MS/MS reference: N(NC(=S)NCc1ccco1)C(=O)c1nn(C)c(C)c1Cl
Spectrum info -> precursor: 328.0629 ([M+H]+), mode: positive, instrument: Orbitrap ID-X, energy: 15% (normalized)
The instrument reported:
81.0334  100 "C5H5O+", 157.0164  9 "C6H6ClN2O+", 174.0431  9 "C6H9ClN3O+", 175.0271  10, 189.0538  68 "C6H10ClN4O+", 201.0538  2, 231.0103  8 "C7H8ClN4OS+", 311.0367  2 "C12H12ClN4O2S+", 328.0631  29 "C12H15ClN5O2S+"
